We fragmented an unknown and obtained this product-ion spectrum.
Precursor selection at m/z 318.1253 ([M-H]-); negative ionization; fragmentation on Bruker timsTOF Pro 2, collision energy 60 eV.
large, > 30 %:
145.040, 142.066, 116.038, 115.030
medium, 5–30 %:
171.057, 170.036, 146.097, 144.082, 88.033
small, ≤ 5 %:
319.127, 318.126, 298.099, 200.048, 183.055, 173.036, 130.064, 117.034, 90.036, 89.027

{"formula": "C19H17N3O2", "groups": "amide; benzene ring", "smiles": "Cc1ccc2c(c1)N(C(=O)c1n[nH]c3ccccc3c1=O)CCC2"}
